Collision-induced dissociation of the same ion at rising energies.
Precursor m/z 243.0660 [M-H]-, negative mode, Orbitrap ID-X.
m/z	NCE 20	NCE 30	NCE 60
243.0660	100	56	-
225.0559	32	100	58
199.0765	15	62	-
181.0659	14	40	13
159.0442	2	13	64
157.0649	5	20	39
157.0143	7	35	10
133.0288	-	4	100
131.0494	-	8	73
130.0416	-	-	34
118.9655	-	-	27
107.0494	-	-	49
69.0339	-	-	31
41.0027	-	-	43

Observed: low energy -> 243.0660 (C14H11O4-) base peak; high energy -> 133.0288 (C8H5O2-) base peak.
1. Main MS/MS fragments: 225.0559 C14H9O3-, 199.0765 C13H11O2-, 181.0659 C13H9O-, 133.0288 C8H5O2-, 107.0494 C7H7O-
2. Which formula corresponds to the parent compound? C14H12O4
3. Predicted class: Stilbenes
4. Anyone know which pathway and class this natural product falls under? Shikimates and Phenylpropanoids > Stilbenoids > Monomeric stilbenes
5. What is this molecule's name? Gnetol
6. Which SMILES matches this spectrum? Oc1cc(O)cc(C=Cc2c(O)cccc2O)c1
7. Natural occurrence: Gnetum ula, Gnetum montanum, Gnetum klossii, among others
